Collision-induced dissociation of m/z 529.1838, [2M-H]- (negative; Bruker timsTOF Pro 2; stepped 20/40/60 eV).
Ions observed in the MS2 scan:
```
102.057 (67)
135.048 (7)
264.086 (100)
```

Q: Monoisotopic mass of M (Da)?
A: 265.0950
Q: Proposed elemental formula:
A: C13H15NO5
Q: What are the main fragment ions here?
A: 264.086 C13H14NO5-, 102.057 C4H8NO2-
Q: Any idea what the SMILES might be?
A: c1cc(CC(=O)N(C)CCC(=O)O)cc2c1OCO2
